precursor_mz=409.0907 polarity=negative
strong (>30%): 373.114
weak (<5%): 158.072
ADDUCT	[M+Cl]-
CANDIDATE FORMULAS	C18H19FN4O2S (+0.1 ppm), C22H24Cl2O (+2.3 ppm), C10H23N4O9P (+2.8 ppm), C17H23FO6S (+3.6 ppm), C14H28Cl2N2O3S (+4.1 ppm); 58 CHNOPSFCl formulas within 5 ppm
FORMULA	C18H19FN4O2S
PRECURSOR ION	C18H19ClFN4O2S-
SMILES	Cc1cc(F)ccc1S(=O)(=O)NCCn1nc(-c2cccnc2)cc1C
INSTRUMENT	Orbitrap ID-X
COLLISION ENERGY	NCE 20
